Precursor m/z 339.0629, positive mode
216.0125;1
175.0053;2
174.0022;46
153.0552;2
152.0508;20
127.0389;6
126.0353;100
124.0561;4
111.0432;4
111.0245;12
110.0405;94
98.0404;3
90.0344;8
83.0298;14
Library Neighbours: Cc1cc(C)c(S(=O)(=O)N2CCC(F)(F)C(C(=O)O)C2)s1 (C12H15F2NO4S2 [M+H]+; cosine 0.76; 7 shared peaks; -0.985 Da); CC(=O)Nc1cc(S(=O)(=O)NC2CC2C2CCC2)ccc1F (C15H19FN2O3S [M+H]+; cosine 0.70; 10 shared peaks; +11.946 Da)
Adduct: [M+H]+
Candidate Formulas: C9H15ClN6O4S (-2.3 ppm), C12H13F3N2O4S (+2.4 ppm), C9H12ClFN6O5 (+4.3 ppm), C13H20FO3PS2 (-5.7 ppm); 126 CHNOPSFCl formulas within 10 ppm
Formula: C12H13F3N2O4S
Fragments: 174.0022 C6H5FNO2S+, 152.0508 C8H7FNO+, 110.0405 C6H5FN+, 90.0344 C3H5FNO+, 83.0298 C2H5F2O+
Name: N-(4-{[3-(difluoromethoxy)azetidin-1-yl]sulfonyl}-2-fluorophenyl)acetamide
Smiles: CC(=O)Nc1ccc(S(=O)(=O)N2CC(OC(F)F)C2)cc1F
Instrument: Bruker timsTOF Pro 2
Collision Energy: 40 eV
Ccs: 173.4
